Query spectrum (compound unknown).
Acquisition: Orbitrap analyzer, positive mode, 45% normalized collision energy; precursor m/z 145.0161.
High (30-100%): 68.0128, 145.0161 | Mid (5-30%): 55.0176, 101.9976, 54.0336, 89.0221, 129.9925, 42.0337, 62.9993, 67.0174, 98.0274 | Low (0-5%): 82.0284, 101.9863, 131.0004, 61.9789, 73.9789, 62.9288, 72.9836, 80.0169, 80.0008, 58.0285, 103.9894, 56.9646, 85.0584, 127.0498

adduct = [M+H]+
formula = C5H5ClN2O
smiles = COc1cnnc(Cl)c1
name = 3-CHLORO-5-METHOXYPYRIDAZINE
